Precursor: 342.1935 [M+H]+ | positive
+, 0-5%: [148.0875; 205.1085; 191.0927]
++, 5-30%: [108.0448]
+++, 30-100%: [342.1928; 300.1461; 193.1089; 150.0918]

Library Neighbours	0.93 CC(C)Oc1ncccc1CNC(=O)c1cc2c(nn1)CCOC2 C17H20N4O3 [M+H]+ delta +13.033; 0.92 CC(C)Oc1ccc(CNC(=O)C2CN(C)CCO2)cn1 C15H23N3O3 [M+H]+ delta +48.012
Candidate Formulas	C15H24FN5O3 (-0.3 ppm), C18H23N5O2 (+3.1 ppm), C10H27N7O4S (+5.0 ppm), C14H29ClFN3O3 (-5.6 ppm), C15H33ClNO3P (-7.1 ppm); 30 CHNOPSFCl formulas within 10 ppm
Formula	C18H23N5O2
Fragments	300.1461 C15H18N5O2+, 193.1089 C9H13N4O+, 150.0918 C9H12NO+, 148.0875 C8H10N3+, 108.0448 C6H6NO+
Smiles	CCCOc1ccc(CNC(=O)c2ccnc(N3CCCC3)n2)cn1
Name	N-[(6-propoxypyridin-3-yl)methyl]-2-(pyrrolidin-1-yl)pyrimidine-4-carboxamide
Instrument	Bruker timsTOF Pro 2
Collision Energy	20 eV
Ccs	196.1
